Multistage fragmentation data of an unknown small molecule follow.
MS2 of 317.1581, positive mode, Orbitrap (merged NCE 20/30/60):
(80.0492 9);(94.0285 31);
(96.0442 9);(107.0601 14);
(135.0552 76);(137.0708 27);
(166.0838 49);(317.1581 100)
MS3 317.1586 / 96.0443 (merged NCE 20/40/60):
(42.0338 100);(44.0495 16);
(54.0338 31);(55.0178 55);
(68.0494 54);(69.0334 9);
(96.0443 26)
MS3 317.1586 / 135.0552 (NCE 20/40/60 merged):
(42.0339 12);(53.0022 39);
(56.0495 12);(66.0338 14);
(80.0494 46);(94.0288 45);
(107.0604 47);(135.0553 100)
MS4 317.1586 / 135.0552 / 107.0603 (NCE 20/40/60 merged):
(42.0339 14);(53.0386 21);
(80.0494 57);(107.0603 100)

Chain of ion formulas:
C14H20F3N4O+, minus C9H14F3N3 gives C5H6NO+
C14H20F3N4O+, minus C7H13F3N2 gives C7H7N2O+, minus CO gives C6H7N2+
adduct: [M+H]+
formula: C14H19F3N4O
smiles: Cc1ncc(C(=O)NC2CCCN(CC(F)(F)F)C2)c(C)n1
